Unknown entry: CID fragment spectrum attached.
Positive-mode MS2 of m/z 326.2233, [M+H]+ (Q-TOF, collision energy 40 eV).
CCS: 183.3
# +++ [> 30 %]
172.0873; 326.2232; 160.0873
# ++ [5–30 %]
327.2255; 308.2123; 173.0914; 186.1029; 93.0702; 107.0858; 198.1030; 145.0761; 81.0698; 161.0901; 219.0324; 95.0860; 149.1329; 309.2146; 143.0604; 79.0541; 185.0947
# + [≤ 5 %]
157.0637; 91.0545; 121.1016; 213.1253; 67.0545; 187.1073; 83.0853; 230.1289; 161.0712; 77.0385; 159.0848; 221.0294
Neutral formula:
C20H27N3O
Give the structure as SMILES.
C1(C2CC(C)CCC2O)CCCN1c1ncnc2ccc(C)cc12
Identified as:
4-methyl-2-[1-(6-methylquinazolin-4-yl)pyrrolidin-2-yl]cyclohexan-1-ol
